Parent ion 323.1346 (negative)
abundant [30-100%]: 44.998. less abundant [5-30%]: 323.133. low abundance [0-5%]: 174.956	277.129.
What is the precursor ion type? [M+HCOO]-. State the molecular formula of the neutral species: C12H22O7. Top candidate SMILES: CCC(=O)CCCOC1OC(CO)C(O)C(O)C1O. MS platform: Orbitrap ID-X. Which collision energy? 15% (normalized).
